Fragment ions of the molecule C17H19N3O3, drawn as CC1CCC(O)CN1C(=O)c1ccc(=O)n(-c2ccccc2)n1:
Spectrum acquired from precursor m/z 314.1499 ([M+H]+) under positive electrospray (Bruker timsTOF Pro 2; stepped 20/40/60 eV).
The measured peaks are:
strong (>30%): 77.039 [C6H5+] 115.055 199.051 [C11H7N2O2+] 296.140 [C17H18N3O2+] 314.151 [C17H20N3O3+]
medium (5-30%): 81.070 [C6H9+] 98.097 [C6H12N+] 105.045 171.056 [C10H7N2O+]
weak (<5%): 79.055 [C6H7+] 89.039 216.078 [C11H10N3O2+] 217.065 228.078 [C12H10N3O2+] 254.093 [C14H12N3O2+]
CCS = 176.2
